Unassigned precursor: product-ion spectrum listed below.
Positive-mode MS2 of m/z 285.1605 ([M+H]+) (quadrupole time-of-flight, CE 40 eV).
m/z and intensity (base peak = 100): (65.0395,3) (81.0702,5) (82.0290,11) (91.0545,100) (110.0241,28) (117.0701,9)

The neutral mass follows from [M+H]+ as 285.1605 - 1.0073 = 284.1532 Da.
Taking C17H20N2O2 from the 22 candidates at 10 ppm (+2.6 ppm error, RDBE 9).
Top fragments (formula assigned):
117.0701 C9H9+, loss of C8H12N2O2
110.0241 C5H4NO2+, loss of C12H17N
91.0545 C7H7+, loss of C10H14N2O2; benzyl/tropylium
82.0290 C4H4NO+, loss of C13H17NO
81.0702 C6H9+, loss of C11H12N2O2
Correct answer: o1ccc(CC(=O)NCC2(Cc3ccccc3)CCC2)n1 with formula C17H20N2O2
